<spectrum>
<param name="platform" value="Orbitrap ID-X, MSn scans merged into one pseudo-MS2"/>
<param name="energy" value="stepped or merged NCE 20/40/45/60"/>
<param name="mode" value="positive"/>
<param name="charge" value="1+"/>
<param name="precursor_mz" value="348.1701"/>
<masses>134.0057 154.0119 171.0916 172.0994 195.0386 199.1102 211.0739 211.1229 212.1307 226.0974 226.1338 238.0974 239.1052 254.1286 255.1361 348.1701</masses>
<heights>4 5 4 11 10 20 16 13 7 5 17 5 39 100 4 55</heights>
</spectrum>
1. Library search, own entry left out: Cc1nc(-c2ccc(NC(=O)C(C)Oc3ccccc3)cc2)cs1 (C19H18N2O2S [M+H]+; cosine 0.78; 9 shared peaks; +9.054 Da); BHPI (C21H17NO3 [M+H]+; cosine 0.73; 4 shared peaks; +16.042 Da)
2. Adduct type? [M+H]+
3. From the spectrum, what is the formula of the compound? C21H21N3O2
4. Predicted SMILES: CC(Oc1ccccc1)C(=O)Nc1cccc(-c2cnc3n2CCC3)c1
